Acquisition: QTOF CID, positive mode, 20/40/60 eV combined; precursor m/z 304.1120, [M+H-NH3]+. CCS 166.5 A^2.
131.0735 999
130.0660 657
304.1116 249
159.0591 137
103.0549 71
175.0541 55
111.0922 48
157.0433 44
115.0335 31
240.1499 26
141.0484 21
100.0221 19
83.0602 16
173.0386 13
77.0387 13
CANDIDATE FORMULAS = C15H20N4O2S (+1.8 ppm), C12H24ClF3N2S (+3.7 ppm), C14H25ClN2O2S (-3.9 ppm), C9H23Cl2FN6O (+5.7 ppm); 47 CHNOPSFCl formulas within 10 ppm
FORMULA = C15H20N4O2S
PRECURSOR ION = C15H18N3O2S+
GROUPS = primary amine; sulfonamide; benzene ring; imidazole
NAME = N-[(1R,2R)-1-amino-2,3-dihydro-1H-inden-2-yl]-1-ethyl-2-methyl-1H-imidazole-4-sulfonamide
SMILES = c12ccccc1C(N)C(NS(=O)(=O)c1cn(CC)c(C)n1)C2
